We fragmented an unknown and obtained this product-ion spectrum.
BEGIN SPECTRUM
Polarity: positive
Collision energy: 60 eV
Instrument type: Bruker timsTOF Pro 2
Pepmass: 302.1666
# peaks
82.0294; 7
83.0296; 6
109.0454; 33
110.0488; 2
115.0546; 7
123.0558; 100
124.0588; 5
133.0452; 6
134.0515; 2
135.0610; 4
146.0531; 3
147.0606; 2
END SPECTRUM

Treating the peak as [M+H]+ leaves a neutral of 302.1666 - 1.0073 = 301.1593 Da.
Searched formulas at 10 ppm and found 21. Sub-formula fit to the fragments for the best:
C17H20FN3O +0.9 ppm, 94%
C14H21F2N3O2 -2.9 ppm, 89%
C9H19N9O3 -5.9 ppm, 61%
Best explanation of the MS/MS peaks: C17H20FN3O (+0.9 ppm, RDBE 9).
Candidate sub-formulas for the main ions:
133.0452 C9H6F+, loss of C8H15N3O
123.0558 C6H7N2O+, loss of C11H14FN
115.0546 C9H7+, loss of C8H14FN3O
109.0454 C7H6F+, loss of C10H15N3O; fluorobenzyl
82.0294 C4H4NO+, loss of C13H17FN2
Which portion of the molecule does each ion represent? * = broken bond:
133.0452 *CC(*)Cc1cccc(F)c1
123.0558 *C(=O)c1cnn(C)c1C
109.0454 *Cc1cccc(F)c1
Taken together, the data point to n1(C)ncc(C(=O)N2CCCC2Cc2cccc(F)c2)c1C (C17H20FN3O).
